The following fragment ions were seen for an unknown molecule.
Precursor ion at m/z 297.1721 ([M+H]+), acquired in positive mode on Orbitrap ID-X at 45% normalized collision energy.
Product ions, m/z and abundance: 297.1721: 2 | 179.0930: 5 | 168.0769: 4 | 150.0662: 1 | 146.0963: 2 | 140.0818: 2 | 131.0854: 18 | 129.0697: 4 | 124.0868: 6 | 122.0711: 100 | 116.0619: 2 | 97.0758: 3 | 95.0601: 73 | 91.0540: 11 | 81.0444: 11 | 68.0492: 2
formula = C17H20N4O
smiles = CNc1nc(C)cc(C(=O)N2CCC(c3ccccc3)C2)n1
